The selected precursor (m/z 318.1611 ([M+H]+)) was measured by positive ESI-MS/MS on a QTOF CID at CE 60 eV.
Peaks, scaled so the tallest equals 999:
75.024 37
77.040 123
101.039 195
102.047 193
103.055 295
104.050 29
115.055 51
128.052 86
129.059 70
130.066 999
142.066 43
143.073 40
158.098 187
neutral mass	317.1528
precursor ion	C20H20N3O+
diagnostic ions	77.040 = phenyl
formula	C20H19N3O
rdbe	13
groups	aniline nitrogen; benzene ring; alkyne
smiles	o1c(CN(CC)c2cccc(C#C)c2)nnc1-c1ccc(C)cc1
name	N-ethyl-3-ethynyl-N-{[5-(4-methylphenyl)-1,3,4-oxadiazol-2-yl]methyl}aniline
